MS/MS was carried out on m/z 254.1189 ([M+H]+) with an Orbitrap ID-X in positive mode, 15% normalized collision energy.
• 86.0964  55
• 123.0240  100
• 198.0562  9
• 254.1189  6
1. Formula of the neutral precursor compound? C13H16FNO3
2. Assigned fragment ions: 198.0562 C9H9FNO3+, 123.0240 C7H4FO+, 86.0964 C5H12N+
3. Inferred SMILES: CCC(C)N(CC(=O)O)C(=O)c1ccc(F)cc1
